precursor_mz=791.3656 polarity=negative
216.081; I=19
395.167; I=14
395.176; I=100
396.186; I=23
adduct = [2M-H]-
formula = C23H25FN2O3
instrument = Bruker timsTOF Pro 2
collision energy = 40 eV
ccs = 288.6
